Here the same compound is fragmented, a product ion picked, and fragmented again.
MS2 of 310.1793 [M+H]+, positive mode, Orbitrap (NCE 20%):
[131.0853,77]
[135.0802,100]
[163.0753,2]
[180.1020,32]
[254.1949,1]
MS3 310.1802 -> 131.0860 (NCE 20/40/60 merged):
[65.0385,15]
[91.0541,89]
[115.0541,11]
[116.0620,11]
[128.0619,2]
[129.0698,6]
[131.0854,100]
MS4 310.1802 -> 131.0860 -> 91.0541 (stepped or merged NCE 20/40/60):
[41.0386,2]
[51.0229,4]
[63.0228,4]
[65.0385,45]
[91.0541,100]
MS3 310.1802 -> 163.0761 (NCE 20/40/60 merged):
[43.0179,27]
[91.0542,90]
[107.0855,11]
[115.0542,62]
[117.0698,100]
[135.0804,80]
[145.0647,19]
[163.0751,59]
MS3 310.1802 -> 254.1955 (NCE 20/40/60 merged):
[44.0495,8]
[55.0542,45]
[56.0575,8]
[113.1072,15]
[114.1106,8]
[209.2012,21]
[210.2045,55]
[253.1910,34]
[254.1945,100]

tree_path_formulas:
C20H24NO2+ -(C10H13NO2)-> C10H11+ -(C3H4)-> C7H7+
C20H24NO2+ -(C10H13N)-> C10H11O2+
Q: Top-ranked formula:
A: C20H23NO2
Q: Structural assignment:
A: Cc1cccc(OC(C)C(=O)NC2CCCc3ccccc32)c1
